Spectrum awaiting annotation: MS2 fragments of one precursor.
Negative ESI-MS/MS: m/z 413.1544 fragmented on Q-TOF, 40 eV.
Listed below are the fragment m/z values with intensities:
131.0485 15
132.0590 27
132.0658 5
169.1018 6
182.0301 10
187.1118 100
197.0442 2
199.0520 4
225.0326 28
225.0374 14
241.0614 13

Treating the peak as [M-H]- leaves a neutral of 413.1544 + 1.0073 = 414.1617 Da.
Filtering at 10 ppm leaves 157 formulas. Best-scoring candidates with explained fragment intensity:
C20H20F2N6O2 +0.2 ppm, 100%
C22H26N2O4S +0.8 ppm, 100%
C12H24F2N8O4S +1.8 ppm, 100%
Fragment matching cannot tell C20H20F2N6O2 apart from C22H26N2O4S; the correct formula is C22H26N2O4S (+0.8 ppm, RDBE 11).
Peak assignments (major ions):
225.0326 C9H9N2O3S-, loss of C13H16O
187.1118 C13H15O-, loss of C9H10N2O3S
132.0590 C9H8O-, loss of C13H17N2O3S
131.0485 C9H7O-, loss of C13H18N2O3S
Cleaved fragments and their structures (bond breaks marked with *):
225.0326 *C(=O)NC(C)c1cccc(S(N)(=O)=O)c1
187.1118 *C1CC12CC(C)(C)Oc1ccccc12
132.0590 *c1ccccc1OC(*)(C)C
Taken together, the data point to NS(=O)(=O)c1cccc(C(C)NC(=O)C2CC23CC(C)(C)Oc2ccccc23)c1 (C22H26N2O4S).
